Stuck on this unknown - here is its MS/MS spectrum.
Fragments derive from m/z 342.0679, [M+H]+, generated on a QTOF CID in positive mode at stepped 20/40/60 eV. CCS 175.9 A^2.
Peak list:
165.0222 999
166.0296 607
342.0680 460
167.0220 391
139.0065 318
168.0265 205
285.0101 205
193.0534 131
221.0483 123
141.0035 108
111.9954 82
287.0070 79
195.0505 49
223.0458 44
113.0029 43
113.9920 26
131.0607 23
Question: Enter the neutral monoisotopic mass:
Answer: 341.0601
Question: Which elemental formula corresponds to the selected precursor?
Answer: C14H17ClN3O3S+
Question: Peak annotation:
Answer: 285.0101 C11H10ClN2O3S+; 165.0222 C8H6ClN2+
Question: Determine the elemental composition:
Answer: C14H16ClN3O3S
Question: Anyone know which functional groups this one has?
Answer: amide, pyridine, imidazole, aryl chloride
Question: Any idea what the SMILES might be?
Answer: CC(C(=O)NC1CC1)S(=O)(=O)Cc1cn2cc(Cl)ccc2n1
